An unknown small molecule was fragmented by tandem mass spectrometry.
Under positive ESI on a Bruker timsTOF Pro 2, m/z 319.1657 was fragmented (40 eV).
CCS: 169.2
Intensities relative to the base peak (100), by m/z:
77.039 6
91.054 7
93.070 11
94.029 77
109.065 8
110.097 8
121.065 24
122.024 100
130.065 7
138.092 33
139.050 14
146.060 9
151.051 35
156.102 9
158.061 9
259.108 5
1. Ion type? [M+H]+
2. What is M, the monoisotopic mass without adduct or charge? 318.1580
3. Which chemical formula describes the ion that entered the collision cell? C17H23N2O4+
4. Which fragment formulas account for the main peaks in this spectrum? 151.051 C7H7N2O2+; 122.024 C6H4NO2+; 94.029 C5H4NO+
5. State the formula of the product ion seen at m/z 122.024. C6H4NO2+
6. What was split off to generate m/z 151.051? C10H16O2
7. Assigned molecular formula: C17H22N2O4
8. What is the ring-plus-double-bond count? 8
9. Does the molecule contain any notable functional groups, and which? carboxylic acid, amide, pyridine, piperidine
10. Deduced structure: CC(C)Oc1cccnc1C(=O)N1CCC2(CC1)CC2C(=O)O
